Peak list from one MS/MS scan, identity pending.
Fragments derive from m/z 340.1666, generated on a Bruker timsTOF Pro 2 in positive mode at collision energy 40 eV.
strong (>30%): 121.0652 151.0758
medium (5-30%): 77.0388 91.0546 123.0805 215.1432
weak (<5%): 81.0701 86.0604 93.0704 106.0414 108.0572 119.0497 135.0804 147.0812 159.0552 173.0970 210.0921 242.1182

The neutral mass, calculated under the [M+H]+ assumption, is 340.1666 - 1.0073 = 339.1593 Da.
Within 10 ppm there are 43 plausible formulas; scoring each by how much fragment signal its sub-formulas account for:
C16H22FN3O4 -0.3 ppm, 100%
C12H21N9OS +1.0 ppm, 100%
C19H21N3O3 +3.0 ppm, 100%
C13H22N7O2P +6.1 ppm, 100%
Equal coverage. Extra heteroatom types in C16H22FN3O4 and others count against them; C19H21N3O3 stands (+3.0 ppm, RDBE 11).
MS2 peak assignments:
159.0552 C9H7N2O+, loss of C10H15NO2
151.0758 C9H11O2+, loss of C10H11N3O
123.0805 C8H11O+, loss of C11H11N3O2
121.0652 C8H9O+, loss of C11H13N3O2
91.0546 C7H7+, loss of C12H15N3O3; benzyl/tropylium
77.0388 C6H5+, loss of C13H17N3O3; phenyl
Substructure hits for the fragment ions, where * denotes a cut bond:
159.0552 *C(=O)c1nc(C)n2ccccc12
151.0758 *Cc1cc(OC)ccc1OC
So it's COc1ccc(OC)c(CN(C)C(=O)c2nc(C)n3ccccc23)c1, which fits C19H21N3O3.
